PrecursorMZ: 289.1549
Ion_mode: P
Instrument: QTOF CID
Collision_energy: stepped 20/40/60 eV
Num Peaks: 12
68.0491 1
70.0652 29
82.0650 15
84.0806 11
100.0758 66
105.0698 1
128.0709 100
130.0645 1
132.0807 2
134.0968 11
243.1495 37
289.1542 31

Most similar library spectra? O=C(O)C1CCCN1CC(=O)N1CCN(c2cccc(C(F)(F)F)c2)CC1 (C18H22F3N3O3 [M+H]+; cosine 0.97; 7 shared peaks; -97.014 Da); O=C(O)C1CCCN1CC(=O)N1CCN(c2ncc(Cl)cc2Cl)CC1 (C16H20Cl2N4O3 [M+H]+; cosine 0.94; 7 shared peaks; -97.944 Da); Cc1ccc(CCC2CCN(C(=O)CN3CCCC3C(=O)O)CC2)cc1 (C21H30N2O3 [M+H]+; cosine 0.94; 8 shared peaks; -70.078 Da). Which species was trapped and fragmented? [M+H]+. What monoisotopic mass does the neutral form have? 288.1474. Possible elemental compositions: C7H22FN6O3P (+0.4 ppm), C16H20N2O3 (+0.8 ppm), C13H21FN2O4 (-3.2 ppm), C16H23ClF2 (+6.9 ppm); 20 CHNOPSFCl formulas within 10 ppm. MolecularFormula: C16H20N2O3. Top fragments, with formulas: 243.1495 C15H19N2O+; 128.0709 C6H10NO2+; 100.0758 C5H10NO+. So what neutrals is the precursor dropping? CH2O2 (formic acid (or H2O + CO)) to 243.1495. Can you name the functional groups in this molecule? carboxylic acid; amide; tertiary amine; benzene ring; pyrrolidine. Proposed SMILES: C1(C(=O)O)CCCN1CC(=O)N1CCc2ccccc2C1.
